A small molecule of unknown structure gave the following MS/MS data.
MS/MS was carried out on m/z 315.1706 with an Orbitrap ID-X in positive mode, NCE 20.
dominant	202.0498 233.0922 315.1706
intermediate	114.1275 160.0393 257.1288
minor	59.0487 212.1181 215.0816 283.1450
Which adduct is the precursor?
[M+H]+
Monoisotopic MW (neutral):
314.1630
Main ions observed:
257.1288 C15H17N2O2+, 233.0922 C12H13N2O3+, 202.0498 C11H8NO3+, 160.0393 C9H6NO2+, 114.1275 C7H16N+, 59.0487 C3H7O+
State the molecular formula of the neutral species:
C18H22N2O3
Annotated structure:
CN(C(=O)CCN1C(=O)c2ccccc2C1=O)C1CCCCC1
